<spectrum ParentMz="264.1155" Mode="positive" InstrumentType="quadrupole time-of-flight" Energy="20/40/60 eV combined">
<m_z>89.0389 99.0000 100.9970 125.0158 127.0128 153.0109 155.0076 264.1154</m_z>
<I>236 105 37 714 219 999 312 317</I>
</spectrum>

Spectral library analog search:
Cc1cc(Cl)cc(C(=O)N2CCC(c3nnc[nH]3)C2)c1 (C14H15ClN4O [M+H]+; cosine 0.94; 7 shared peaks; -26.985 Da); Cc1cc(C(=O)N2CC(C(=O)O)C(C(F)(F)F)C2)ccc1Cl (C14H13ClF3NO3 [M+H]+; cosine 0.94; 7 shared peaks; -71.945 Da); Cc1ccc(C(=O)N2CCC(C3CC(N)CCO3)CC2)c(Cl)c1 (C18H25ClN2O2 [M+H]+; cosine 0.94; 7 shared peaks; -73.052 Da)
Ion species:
[M+H-H2O]+
Chemical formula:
C15H20ClNO2
Structural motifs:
amide, alcohol, benzene ring, pyrrolidine, aryl chloride
What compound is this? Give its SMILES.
C(=O)(c1cc(C)cc(Cl)c1)N1CCCC1C(C)(C)O
